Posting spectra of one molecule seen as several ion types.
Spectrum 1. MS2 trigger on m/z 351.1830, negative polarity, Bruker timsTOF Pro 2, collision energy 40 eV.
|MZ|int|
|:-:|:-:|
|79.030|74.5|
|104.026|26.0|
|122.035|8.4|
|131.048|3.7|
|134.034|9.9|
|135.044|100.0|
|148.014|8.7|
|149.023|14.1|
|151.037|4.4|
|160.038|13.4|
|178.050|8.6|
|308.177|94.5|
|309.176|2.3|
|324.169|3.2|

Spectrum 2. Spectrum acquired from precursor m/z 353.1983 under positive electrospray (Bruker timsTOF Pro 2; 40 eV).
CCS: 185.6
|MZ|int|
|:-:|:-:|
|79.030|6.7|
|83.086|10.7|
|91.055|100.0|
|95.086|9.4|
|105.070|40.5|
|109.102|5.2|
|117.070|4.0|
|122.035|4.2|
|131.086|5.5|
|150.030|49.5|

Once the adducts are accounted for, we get 352.1903 from 351.1830 as [M-H]-, 352.1910 from 353.1983 as [M+H]+.
{"formula": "C20H24N4O2", "fragments": "from the [M-H]- precursor, 308.177 C19H22N3O-, 149.023 C6H3N3O2-, 134.034 C6H4N3O-, 104.026 C5H2N3-, 79.030 C4H3N2-", "smiles": "NC(=O)c1nccnc1C(=O)NCC1(c2ccccc2)CCCCCC1"}
